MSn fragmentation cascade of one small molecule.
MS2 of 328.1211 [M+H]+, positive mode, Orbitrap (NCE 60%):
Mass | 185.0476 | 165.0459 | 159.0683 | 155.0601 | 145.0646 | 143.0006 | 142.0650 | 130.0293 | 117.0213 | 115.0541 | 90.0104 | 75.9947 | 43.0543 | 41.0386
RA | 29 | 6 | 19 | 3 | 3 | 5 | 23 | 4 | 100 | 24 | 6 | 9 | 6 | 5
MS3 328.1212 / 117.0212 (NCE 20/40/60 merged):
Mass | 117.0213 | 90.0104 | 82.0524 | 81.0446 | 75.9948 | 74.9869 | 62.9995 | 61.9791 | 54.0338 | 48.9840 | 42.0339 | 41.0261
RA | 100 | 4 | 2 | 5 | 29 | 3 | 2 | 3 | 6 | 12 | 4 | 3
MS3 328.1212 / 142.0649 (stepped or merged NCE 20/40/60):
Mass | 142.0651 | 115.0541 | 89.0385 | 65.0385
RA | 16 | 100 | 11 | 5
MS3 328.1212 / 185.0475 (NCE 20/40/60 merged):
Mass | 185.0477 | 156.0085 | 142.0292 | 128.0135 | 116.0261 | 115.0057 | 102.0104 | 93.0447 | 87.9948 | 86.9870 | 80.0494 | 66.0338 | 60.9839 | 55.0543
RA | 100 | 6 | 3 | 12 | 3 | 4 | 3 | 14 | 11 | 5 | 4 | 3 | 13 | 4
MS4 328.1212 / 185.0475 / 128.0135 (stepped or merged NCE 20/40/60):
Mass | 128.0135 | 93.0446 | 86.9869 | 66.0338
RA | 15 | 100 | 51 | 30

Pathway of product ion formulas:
C18H19ClN3O+, minus C14H13NO gives C4H6ClN2+
C18H19ClN3O+, minus C8H11ClN2O gives C10H8N+
C18H19ClN3O+, minus C10H9N gives C8H10ClN2O+
Formula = C18H18ClN3O
Smiles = CCCc1nn(C)c(C(=O)Nc2ccc3ccccc3c2)c1Cl
